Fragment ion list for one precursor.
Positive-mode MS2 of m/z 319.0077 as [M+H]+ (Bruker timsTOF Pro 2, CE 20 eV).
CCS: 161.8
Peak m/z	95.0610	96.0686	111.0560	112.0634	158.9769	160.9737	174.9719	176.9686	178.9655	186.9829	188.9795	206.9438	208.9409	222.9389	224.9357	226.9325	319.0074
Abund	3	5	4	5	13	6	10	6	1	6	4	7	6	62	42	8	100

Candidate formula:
C12H12Cl2N2O2S
Annotation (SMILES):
CCc1nccn1S(=O)(=O)c1ccc(Cl)c(C)c1Cl
